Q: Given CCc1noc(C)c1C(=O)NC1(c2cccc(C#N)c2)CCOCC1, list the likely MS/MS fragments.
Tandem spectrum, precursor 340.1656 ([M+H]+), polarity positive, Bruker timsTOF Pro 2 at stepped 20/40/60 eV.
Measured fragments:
major (30-100%):
155.082 [C7H11N2O2+]; 340.166 [C19H22N3O3+]
moderate (5-30%):
96.045 [C5H6NO+]; 110.060 [C6H8NO+]; 116.050 [C8H6N+]; 128.062 [C10H8+]; 129.070 [C10H9+]; 138.055 [C7H8NO2+]; 156.082 [C11H10N+]; 186.092 [C12H12NO+]
minor (0-5%):
68.049 [C4H6N+]; 69.034 [C4H5O+]; 82.065 [C5H8N+]; 108.045 [C6H6NO+]; 111.044 [C6H7O2+]; 128.050 [C9H6N+]; 142.065 [C10H8N+]; 168.081 [C12H10N+]
CCS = 185.2
